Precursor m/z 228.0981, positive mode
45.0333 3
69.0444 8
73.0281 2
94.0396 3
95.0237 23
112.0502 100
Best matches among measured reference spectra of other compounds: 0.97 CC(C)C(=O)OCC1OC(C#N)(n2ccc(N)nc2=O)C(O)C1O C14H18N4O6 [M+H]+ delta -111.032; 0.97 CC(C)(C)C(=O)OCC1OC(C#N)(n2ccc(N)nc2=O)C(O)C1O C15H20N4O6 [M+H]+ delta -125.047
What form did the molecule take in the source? [M+H]+
Candidate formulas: C9H13N3O4 (+1.0 ppm), C9H19ClFNS (-1.1 ppm), C6H14FN3O5 (-4.1 ppm), C10H9N7 (-4.9 ppm); 5 CHNOPSFCl formulas within 5 ppm
Proposed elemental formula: C9H13N3O4
Deduce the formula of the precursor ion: C9H14N3O4+
Fragment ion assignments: 112.0502 C4H6N3O+, 95.0237 C4H3N2O+, 69.0444 C3H5N2+
What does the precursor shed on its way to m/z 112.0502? C5H8O3
What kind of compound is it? Nucleosides, nucleotides, and analogues > Pyrimidine nucleosides > Pyrimidine 2-deoxyribonucleosides
Detected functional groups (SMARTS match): alcohol, pyrimidine
Annotation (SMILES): Nc1ccn(C2CC(O)C(CO)O2)c(=O)n1
Instrument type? Orbitrap ID-X
Which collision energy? 60% (normalized)
